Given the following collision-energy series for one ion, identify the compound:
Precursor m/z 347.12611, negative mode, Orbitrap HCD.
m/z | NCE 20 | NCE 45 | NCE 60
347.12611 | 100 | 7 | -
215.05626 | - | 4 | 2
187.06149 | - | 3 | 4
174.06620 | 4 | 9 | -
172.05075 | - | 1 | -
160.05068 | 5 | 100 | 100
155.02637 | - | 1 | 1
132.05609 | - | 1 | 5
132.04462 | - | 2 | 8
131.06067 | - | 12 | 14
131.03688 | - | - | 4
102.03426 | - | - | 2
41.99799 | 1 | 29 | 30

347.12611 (C18H15N6O2-) rules the low-energy spectrum, and 160.05068 (C8H6N3O-) rules the high-energy one.
Precursor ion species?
[M-H]-
So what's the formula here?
C18H16N6O2
Write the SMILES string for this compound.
Cn1nc(C(=O)N2CCc3nc4cc[nH]n4c(=O)c3C2)c2ccccc21
